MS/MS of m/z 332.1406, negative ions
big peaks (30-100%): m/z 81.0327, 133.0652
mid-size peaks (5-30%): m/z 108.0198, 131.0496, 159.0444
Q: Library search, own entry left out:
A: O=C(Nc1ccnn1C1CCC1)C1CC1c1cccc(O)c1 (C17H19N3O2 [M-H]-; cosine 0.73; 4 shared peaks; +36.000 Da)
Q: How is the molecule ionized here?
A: [M-H]-
Q: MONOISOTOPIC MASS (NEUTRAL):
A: 333.1477
Q: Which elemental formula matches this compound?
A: C20H19N3O2
Q: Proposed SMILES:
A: O=C(Nc1cnn(Cc2ccccc2)c1)C1CCOc2ccccc21
Q: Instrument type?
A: Orbitrap ID-X
Q: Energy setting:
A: 60% (normalized)
